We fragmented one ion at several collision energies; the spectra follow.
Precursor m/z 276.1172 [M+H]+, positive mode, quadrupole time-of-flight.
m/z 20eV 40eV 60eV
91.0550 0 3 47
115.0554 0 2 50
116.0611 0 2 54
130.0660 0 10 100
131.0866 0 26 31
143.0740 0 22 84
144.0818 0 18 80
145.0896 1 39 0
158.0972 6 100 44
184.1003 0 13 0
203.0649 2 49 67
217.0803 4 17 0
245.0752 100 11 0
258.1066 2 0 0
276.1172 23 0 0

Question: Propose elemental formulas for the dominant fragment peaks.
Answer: 245.0752 C13H13N2OS+, 217.0803 C12H13N2S+, 203.0649 C11H11N2S+, 91.0550 C7H7+
Question: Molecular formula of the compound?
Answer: C14H17N3OS
Question: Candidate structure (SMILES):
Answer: c1(SCC(=O)NC)nccn1-c1cc(C)cc(C)c1
